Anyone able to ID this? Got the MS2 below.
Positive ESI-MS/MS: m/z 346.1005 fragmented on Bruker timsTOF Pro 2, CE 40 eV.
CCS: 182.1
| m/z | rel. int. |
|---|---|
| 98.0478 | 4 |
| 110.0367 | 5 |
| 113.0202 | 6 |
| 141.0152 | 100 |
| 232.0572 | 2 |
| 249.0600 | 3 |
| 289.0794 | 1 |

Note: [M+H]+ assumed; M = 346.1005 - 1.0073 = 345.0932 Da.
We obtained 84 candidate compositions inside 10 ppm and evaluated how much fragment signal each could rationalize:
C12H11N9O4 -0.5 ppm, 100%
C12H19N5O3S2 +0.8 ppm, 100%
C17H13F2N3O3 +2.1 ppm, 100%
C11H15N5O8 +3.4 ppm, 100%
The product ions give C17H13F2N3O3 and C12H11N9O4 the same support; formula: C17H13F2N3O3 (+2.1 ppm, RDBE 12).
The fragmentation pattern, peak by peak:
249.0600 C13H9F2NO2+, loss of C4H5N2O
141.0152 C7H3F2O+, loss of C10H11N3O2
113.0202 C6H3F2+, loss of C11H11N3O3
98.0478 C4H6N2O+, loss of C13H8F2NO2
The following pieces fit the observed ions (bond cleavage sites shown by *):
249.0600 *Oc1ccc(NC(=O)c2cc(F)ccc2F)cc1
141.0152 *C(=O)c1cc(F)ccc1F
113.0202 *c1cc(F)ccc1F
98.0478 *Cc1nc(C)no1
The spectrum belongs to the C17H13F2N3O3 compound Cc1noc(COc2ccc(NC(=O)c3cc(F)ccc3F)cc2)n1.
